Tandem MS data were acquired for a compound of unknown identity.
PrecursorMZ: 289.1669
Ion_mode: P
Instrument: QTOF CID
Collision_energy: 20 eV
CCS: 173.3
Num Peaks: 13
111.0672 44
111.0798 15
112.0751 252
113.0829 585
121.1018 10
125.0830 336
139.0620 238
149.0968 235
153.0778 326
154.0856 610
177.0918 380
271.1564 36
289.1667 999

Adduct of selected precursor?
[M+H]+
Neutral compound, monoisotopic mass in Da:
288.1586
Elemental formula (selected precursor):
C15H21N4O2+
What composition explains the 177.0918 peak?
C11H13O2+
Interpret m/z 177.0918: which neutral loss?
C4H8N4
Elemental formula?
C15H20N4O2
Write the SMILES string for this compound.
Cc1cc(C)c(OCC(=O)Nc2nc(C)nn2C)c(C)c1
Proper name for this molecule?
N-(1,3-dimethyl-1H-1,2,4-triazol-5-yl)-2-(2,4,6-trimethylphenoxy)acetamide
